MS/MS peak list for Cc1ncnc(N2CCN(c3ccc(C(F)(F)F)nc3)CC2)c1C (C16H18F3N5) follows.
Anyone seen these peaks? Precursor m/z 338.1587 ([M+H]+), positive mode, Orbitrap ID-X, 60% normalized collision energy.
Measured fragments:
44.049,"7" (C2H6N+)
66.033,"6" (C4H4N+)
82.065,"6"
109.076,"20" (C6H9N2+)
123.091,"26"
136.087,"11" (C7H10N3+)
148.087,"8" (C8H10N3+)
150.102,"100" (C8H12N3+)
169.057,"11" (C8H7F2N2+)
176.118,"23" (C10H14N3+)
177.114,"25" (C9H13N4+)
249.095,"12"
